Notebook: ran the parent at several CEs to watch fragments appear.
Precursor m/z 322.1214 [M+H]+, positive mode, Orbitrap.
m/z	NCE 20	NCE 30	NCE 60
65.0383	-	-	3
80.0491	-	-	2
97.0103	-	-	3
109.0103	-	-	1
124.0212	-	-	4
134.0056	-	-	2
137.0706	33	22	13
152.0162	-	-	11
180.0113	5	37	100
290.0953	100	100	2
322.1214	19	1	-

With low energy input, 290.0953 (C14H16N3O2S+) is the prominent product ion; with high energy input, 180.0113 (C8H6NO2S+) is.
fragments	290.0953 C14H16N3O2S+; 180.0113 C8H6NO2S+; 152.0162 C7H6NOS+; 137.0706 C7H9N2O+
formula	C15H19N3O3S
smiles	COC(=O)c1c(NC(=O)c2c(C)nn(C)c2C)sc(C)c1C
